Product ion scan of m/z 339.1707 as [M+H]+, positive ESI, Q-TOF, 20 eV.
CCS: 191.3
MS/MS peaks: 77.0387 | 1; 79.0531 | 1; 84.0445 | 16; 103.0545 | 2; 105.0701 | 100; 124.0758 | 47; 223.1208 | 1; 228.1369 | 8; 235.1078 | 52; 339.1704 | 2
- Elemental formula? C20H22N2O3
- Translate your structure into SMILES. Cc1cc(OC(C)c2ccccc2)ccc1NC(=O)C1CCC(=O)N1
